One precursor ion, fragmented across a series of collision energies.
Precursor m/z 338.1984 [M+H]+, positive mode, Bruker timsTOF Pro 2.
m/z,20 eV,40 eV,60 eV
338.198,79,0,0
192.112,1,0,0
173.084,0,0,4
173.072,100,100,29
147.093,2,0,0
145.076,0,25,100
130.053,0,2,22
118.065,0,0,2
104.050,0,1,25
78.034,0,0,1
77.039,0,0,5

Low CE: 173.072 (C10H9N2O+) most intense. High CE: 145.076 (C9H9N2+) most intense.
FRAGMENTS	173.072 C10H9N2O+, 145.076 C9H9N2+, 130.053 C8H6N2+, 104.050 C7H6N+
FORMULA	C19H23N5O
SMILES	Cc1cc(C2CCCN(C(=O)c3ccc4c(c3)nc(C)n4C)C2)n[nH]1
NAME	1,2-dimethyl-5-[3-(5-methyl-1H-pyrazol-3-yl)piperidine-1-carbonyl]-1H-1,3-benzodiazole
